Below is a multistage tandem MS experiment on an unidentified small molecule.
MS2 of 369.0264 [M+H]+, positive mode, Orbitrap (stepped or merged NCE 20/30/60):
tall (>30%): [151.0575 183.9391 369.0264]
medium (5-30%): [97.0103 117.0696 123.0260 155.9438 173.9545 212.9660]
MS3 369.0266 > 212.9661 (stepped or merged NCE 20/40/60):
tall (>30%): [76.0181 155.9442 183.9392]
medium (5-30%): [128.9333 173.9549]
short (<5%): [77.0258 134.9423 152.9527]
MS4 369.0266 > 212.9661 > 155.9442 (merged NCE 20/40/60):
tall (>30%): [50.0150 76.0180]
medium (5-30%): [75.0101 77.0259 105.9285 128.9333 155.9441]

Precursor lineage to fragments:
C15H18BrN2O2S+ -(C8H12OS)-> C7H6BrN2O+ -(C2H3NO)-> C5H3BrN+
Question: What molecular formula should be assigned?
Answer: C15H17BrN2O2S
Question: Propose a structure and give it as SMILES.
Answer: O=C(NCCC(CCO)c1cccs1)c1cncc(Br)c1
